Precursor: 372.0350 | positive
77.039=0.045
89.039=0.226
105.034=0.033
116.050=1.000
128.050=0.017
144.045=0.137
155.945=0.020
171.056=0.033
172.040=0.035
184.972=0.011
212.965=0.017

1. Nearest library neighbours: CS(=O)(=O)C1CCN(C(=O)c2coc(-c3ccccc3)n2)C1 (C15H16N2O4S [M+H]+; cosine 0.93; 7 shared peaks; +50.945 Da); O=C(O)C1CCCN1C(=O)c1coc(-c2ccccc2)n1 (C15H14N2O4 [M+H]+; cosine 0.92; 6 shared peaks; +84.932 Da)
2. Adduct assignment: [M+H]+
3. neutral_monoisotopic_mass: 371.0269
4. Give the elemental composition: C17H14BrN3O2
5. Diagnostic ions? 77.039 = phenyl
6. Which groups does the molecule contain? amide, benzene ring, pyridine, aryl bromide
7. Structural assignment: CCN(C(=O)c1coc(-c2ccccc2)n1)c1ccc(Br)cn1
8. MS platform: Bruker timsTOF Pro 2
9. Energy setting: 60 eV
10. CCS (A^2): 177.4
